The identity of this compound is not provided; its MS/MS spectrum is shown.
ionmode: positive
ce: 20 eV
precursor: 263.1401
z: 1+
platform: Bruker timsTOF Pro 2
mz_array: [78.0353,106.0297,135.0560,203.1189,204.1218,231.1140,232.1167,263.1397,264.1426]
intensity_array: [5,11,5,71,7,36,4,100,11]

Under [M+H]+, neutral M equals 263.1401 - 1.0073 = 262.1328 Da.
There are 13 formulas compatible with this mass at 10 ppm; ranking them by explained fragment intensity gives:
C14H18N2O3 +4.1 ppm, 75%
C8H19N6O2P +8.1 ppm, 54%
C9H16F2N6O -9.7 ppm, 51%
The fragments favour C14H18N2O3 (+4.1 ppm; RDBE 7).
The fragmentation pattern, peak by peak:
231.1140 C13H15N2O2+, loss of methanol (CH4O)
203.1189 C12H15N2O+, loss of C2H4O2
135.0560 C7H7N2O+, loss of C7H12O2
106.0297 C6H4NO+, loss of C8H15NO2
78.0353 C5H4N+, loss of C9H15NO3
Fragment-to-structure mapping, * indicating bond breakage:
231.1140 *C(=O)C1CCN(C(=O)c2ccccn2)CC1C
203.1189 *C1CCN(C(=O)c2ccccn2)CC1C
106.0297 *C(=O)c1ccccn1
78.0353 *c1ccccn1
This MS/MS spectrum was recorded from COC(=O)C1CCN(C(=O)c2ccccn2)CC1C, which has the formula C14H18N2O3.
